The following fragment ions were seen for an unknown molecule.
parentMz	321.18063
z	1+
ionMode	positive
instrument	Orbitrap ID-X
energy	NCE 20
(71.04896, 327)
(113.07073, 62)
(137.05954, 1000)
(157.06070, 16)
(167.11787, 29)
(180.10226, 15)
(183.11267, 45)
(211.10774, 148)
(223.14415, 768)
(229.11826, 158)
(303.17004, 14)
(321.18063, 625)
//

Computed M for [M+H]+: 321.18063 - 1.0073 = 320.1734
14 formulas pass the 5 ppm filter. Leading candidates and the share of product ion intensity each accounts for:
C15H26F2N2OS -0.1 ppm, 29%
C17H24N2O4 -0.8 ppm, 100%
C11H25N6O3P +2.4 ppm, 94%
C10H24N8O2S -2.9 ppm, 57%
C10H21FN8O3 +4.0 ppm, 93%
Chosen: C17H24N2O4. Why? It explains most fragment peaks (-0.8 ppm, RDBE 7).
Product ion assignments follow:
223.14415 C12H19N2O2+, loss of C5H6O2
211.10774 C10H15N2O3+, loss of C7H10O
137.05954 C8H9O2+, loss of C9H16N2O2
113.07073 C5H9N2O+, loss of C12H16O3
71.04896 C4H7O+, loss of C13H18N2O3
Product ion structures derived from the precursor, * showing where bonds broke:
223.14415 *N1CCN(C(=O)c2occc2C(C)C)CC1
211.10774 *C(=O)N1CCN(C(=O)C2CCCO2)CC1
137.05954 *C(=O)c1occc1C(C)C
71.04896 *C1CCCO1
Note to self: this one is CC(C)c1ccoc1C(=O)N1CCN(C(=O)C2CCCO2)CC1, C17H24N2O4.
